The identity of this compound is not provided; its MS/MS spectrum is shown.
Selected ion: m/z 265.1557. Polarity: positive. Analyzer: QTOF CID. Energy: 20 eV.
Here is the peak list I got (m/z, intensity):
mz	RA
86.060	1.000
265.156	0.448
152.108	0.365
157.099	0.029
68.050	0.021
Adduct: [M+H]+
Formula: C14H20N2O3
Smiles: Cc1cccc(OCCNC(=O)C2CC(O)CN2)c1
